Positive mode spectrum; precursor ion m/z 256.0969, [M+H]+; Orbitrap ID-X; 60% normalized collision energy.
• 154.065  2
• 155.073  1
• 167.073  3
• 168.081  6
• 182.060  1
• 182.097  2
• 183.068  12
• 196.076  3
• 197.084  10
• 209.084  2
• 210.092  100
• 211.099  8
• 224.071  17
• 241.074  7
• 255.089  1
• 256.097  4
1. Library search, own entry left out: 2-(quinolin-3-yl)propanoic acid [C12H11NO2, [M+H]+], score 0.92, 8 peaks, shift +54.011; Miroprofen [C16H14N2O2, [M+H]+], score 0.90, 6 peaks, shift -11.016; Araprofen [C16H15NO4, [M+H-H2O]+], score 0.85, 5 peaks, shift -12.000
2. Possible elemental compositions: C15H13NO3 (+0.3 ppm), C13H15F2NS (+1.2 ppm), C10H16F3NOS (-3.3 ppm); 12 CHNOPSFCl formulas within 5 ppm
3. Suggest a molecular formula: C15H13NO3
4. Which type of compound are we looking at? Benzopyrans / 1-benzopyrans
5. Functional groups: carboxylic acid, benzene ring, pyridine
6. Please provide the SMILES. n1cccc2c1Oc1ccc(C(C)C(=O)O)cc1C2
7. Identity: pranoprofen
